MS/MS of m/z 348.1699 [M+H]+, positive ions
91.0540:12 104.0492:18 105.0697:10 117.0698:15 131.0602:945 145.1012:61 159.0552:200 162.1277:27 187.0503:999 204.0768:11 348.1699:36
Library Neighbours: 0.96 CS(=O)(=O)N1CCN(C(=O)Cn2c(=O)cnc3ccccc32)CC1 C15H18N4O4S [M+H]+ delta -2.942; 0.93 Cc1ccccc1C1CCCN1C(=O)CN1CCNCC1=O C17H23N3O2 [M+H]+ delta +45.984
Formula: C21H21N3O2
Smiles: CC1(C)CN(C(=O)Cn2c(=O)cnc3ccccc32)C1c1ccccc1
Instrument: Orbitrap ID-X
Collision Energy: merged NCE 15/20/60
